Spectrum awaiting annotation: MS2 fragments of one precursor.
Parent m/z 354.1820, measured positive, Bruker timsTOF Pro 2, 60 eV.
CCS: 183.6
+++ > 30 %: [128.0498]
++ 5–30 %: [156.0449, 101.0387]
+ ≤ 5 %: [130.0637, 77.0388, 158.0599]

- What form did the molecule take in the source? [M+H]+
- So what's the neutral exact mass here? 353.1739
- Formula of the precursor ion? C20H24N3O3+
- What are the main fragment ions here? 156.0449 C10H6NO+, 130.0637 C9H8N+, 128.0498 C9H6N+, 101.0387 C8H5+
- Any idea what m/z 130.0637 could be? C9H8N+
- Loss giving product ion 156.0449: C10H18N2O2
- What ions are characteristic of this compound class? 77.0388 = phenyl
- What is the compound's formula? C20H23N3O3
- Rings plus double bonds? 11
- Moieties: amide; benzene ring; pyridine; piperidine
- Structural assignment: NC(=O)C1CCOC1C1CCN(C(=O)c2cncc3ccccc23)CC1
- Give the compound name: (2R,3S)-2-[1-(isoquinoline-4-carbonyl)piperidin-4-yl]oxolane-3-carboxamide
